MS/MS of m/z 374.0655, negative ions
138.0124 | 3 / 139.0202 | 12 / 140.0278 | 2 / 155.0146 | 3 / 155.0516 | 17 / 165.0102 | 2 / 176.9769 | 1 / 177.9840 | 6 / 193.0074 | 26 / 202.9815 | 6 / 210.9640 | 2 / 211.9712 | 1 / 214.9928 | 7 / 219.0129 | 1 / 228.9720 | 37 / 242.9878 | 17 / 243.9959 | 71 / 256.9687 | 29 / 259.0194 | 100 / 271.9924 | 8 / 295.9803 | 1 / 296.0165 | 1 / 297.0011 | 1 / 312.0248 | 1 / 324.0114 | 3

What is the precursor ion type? [M-H]-. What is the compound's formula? C14H18FN3O4S2. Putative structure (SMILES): COc1cc(F)c(S(=O)(=O)Nc2nnc(CC(C)C)s2)cc1OC. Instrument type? Bruker timsTOF Pro 2. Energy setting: 40 eV. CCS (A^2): 185.4.
